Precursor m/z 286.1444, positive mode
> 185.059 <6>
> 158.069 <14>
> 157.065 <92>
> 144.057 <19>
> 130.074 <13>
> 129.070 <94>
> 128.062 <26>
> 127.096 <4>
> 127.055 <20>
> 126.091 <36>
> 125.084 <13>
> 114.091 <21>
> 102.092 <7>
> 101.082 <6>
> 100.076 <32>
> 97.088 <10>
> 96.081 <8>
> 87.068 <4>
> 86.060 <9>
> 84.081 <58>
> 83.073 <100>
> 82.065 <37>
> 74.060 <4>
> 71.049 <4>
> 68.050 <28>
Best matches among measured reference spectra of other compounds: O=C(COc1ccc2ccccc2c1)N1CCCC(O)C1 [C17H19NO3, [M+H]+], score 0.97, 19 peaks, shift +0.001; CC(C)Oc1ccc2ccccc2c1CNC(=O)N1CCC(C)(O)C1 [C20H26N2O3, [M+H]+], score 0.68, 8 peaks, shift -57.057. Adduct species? [M+H]+. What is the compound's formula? C17H19NO3. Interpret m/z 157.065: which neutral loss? C6H11NO2. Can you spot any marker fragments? 84.081 = tetrahydropyridinium (piperidine type). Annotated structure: O=C(COc1cccc2ccccc12)N1CCCC(O)C1. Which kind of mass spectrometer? Bruker timsTOF Pro 2. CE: 40 eV. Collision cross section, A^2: 169.3.
